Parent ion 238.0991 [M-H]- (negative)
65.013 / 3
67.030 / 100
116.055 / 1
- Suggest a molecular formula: C14H13N3O
- Double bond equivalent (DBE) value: 10
- Groups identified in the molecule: amide; benzene ring; pyrazole; alkyne
- Identify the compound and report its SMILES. C#Cc1cccc(NC(=O)CCn2cccn2)c1
- Instrument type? Bruker timsTOF Pro 2
- Which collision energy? 60 eV
- Collision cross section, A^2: 157.9
